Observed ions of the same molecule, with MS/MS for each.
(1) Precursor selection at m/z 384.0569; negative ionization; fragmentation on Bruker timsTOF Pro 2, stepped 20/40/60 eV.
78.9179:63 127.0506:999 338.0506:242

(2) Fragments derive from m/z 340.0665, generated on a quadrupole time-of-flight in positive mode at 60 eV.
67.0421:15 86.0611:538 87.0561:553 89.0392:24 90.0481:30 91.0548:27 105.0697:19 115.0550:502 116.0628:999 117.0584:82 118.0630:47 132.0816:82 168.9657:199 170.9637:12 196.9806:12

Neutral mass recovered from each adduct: 339.0587 from 384.0569 as [M+HCOO]-; 339.0592 from 340.0665 as [M+H]+.
{"formula": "C14H18BrN3O2", "fragments": "from the [M+H]+ precursor, 168.9657 C7H6Br+; 116.0628 C9H8+; 115.0550 C9H7+; 87.0561 C3H7N2O+; 86.0611 C4H8NO+", "smiles": "CC(=O)NCCNC(=O)NC1CC1c1ccccc1Br"}
